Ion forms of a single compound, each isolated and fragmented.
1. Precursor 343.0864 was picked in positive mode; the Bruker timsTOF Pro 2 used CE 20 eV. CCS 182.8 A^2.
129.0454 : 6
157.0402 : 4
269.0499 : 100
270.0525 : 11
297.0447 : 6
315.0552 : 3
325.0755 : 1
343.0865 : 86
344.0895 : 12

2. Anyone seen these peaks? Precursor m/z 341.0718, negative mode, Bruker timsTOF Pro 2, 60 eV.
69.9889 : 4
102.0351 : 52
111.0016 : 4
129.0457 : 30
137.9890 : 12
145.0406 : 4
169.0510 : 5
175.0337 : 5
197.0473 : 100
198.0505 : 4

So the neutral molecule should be 342.0791 from 343.0864 as [M+H]+; 342.0791 from 341.0718 as [M-H]-.
formula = C16H14N4O3S
fragments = from the [M-H]- precursor, 137.9890 C5H2N2OS-, 129.0457 C8H5N2-, 111.0016 C4H3N2S-
smiles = CCOC(=O)Cc1csc(NC(=O)c2cnc3ccccc3n2)n1
